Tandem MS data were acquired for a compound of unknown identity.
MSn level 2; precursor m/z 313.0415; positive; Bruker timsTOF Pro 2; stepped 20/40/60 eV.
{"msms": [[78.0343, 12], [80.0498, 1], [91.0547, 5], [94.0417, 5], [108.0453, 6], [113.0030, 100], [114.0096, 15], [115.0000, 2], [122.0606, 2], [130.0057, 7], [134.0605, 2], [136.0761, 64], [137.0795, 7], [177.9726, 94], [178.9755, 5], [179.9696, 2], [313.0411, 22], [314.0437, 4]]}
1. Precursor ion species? [M+H]+
2. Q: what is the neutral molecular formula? C13H13ClN2O3S
3. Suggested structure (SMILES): CCN(c1ccc(O)cc1)S(=O)(=O)c1cncc(Cl)c1
4. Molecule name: 5-chloro-N-ethyl-N-(4-hydroxyphenyl)pyridine-3-sulfonamide
